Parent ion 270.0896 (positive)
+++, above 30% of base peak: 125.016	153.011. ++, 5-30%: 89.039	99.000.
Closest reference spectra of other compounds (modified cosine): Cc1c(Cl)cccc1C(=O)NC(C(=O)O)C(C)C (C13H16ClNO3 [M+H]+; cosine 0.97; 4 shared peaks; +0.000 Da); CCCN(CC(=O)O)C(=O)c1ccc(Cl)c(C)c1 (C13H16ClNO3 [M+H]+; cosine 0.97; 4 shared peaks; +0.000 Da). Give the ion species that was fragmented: [M+H]+. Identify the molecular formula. C13H16ClNO3. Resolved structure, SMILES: CCC(C(=O)O)N(C)C(=O)c1cccc(Cl)c1C. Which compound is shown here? 2-[1-(3-chloro-2-methylphenyl)-N-methylformamido]butanoic acid. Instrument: Bruker timsTOF Pro 2. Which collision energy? stepped 20/40/60 eV. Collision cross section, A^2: 156.8.
